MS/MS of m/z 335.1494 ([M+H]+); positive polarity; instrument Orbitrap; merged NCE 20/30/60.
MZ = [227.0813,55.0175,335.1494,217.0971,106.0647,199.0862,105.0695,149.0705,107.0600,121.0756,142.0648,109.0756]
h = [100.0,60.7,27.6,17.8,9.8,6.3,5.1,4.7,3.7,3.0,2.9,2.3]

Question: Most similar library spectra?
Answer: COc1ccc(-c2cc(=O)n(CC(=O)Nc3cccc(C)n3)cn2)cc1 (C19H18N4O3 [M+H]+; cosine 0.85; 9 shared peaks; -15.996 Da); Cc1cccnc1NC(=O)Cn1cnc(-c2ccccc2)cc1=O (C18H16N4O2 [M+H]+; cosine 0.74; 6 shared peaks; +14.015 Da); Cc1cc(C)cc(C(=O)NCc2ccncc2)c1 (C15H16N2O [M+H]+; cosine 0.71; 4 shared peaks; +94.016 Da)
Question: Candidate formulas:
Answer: C9H24F2N6OS2 (0.0 ppm), C18H22O6 (+1.5 ppm), C19H18N4O2 (-2.6 ppm), C12H23F4N2O2P (-3.6 ppm), C12H23N4O5P (+4.5 ppm); 28 CHNOPSFCl formulas within 5 ppm
Question: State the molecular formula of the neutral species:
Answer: C19H18N4O2
Question: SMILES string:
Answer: c1cc(C)ccc1-c1cc(=O)n(CC(=O)NCc2ccncc2)cn1
